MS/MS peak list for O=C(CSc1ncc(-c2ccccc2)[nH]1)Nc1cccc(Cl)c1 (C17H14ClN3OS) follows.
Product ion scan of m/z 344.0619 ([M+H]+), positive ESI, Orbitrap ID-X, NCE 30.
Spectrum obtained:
big peaks, 30-100% | 175.0324 [C9H7N2S+] / 217.0430 [C11H9N2OS+]
mid-size peaks, 5-30% | 189.0480 [C10H9N2S+] / 344.0619 [C17H15ClN3OS+]
small peaks, 0-5% | 326.0513 [C17H13ClN3S+]
